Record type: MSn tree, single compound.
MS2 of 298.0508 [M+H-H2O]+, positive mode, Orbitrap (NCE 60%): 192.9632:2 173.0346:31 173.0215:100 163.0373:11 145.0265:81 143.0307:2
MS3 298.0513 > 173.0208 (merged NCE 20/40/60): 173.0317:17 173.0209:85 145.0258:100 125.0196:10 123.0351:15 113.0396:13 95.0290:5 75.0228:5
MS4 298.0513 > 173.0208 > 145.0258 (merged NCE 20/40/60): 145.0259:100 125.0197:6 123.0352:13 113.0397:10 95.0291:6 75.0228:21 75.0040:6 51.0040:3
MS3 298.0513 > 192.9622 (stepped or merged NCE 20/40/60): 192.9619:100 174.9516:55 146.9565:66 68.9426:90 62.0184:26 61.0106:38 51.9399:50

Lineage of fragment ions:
C14H11F3NOS+ -(C6H7NS)-> C8H4F3O+ -(CO)-> C7H4F3+
formula: C14H12F3NO2S
smiles: O=C(NCC(O)c1cccs1)c1cccc(C(F)(F)F)c1
